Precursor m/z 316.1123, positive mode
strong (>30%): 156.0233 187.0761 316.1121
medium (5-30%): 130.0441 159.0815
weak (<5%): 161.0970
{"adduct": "[M+H]+", "formula": "C16H17N3O2S", "name": "2-(4,6-dimethyl-1-benzofuran-3-yl)-N-(5-ethyl-1,3,4-thiadiazol-2-yl)acetamide", "smiles": "CCc1nnc(NC(=O)Cc2coc3cc(C)cc(C)c23)s1", "instrument": "Bruker timsTOF Pro 2", "collision_energy": "20 eV", "ccs": "176.7"}
